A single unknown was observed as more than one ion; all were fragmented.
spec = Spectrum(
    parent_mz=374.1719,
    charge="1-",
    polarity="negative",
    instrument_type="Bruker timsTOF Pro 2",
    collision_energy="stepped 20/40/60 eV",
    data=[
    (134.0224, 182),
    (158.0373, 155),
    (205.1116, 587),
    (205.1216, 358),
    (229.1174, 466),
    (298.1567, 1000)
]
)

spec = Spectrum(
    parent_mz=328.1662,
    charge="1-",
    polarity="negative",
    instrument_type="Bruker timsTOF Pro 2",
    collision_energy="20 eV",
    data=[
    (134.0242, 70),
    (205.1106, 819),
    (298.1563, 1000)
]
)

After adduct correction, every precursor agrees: 329.1737 from 374.1719 as [M+HCOO]-; 329.1735 from 328.1662 as [M-H]-.
Q: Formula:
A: C18H23N3O3
Q: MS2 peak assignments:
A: from the [M-H]- precursor, 298.1563 C17H20N3O2-, 205.1106 C12H15NO2-, 134.0242 C7H4NO2-
Q: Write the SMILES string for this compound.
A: CC(C)(C)CC(=O)Nc1ccc(OCc2noc(C3CC3)n2)cc1
Q: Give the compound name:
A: N-{4-[(5-cyclopropyl-1,2,4-oxadiazol-3-yl)methoxy]phenyl}-3,3-dimethylbutanamide
